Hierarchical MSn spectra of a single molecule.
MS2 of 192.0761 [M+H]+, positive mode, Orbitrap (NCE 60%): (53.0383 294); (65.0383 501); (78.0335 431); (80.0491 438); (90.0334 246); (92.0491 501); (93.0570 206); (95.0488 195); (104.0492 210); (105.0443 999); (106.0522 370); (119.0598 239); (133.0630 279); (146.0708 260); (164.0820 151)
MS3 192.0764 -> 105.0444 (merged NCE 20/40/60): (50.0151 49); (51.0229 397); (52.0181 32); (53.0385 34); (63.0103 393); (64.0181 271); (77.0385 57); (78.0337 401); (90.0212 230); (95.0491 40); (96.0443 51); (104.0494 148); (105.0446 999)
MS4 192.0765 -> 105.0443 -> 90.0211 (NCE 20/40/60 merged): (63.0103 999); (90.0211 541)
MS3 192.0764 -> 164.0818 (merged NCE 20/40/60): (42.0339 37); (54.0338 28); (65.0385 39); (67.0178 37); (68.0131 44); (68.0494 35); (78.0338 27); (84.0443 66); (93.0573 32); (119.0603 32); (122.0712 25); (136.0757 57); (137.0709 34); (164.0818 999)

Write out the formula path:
C9H10N3O2+ -(CO)-> C8H10N3O+
FORMULA: C9H9N3O2
SMILES: Cc1cc(C(=O)O)c2cnn(C)c2n1
NAME: 1,6-dimethyl-1H-pyrazolo[3,4-b]pyridine-4-carboxylic acid
